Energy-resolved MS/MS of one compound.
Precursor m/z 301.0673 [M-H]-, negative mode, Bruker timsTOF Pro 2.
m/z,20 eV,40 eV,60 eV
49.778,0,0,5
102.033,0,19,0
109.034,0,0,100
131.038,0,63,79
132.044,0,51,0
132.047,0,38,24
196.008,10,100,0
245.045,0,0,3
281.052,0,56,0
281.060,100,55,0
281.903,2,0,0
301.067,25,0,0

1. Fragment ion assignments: 281.060 C12H13N2O4S-, 132.044 C8H6NO-, 131.038 C8H5NO-
2. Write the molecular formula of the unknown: C12H15FN2O4S
3. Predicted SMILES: C1OCCC1NS(=O)(=O)c1ccc(F)c(NC(C)=O)c1
4. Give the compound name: N-{2-fluoro-5-[(oxolan-3-yl)sulfamoyl]phenyl}acetamide
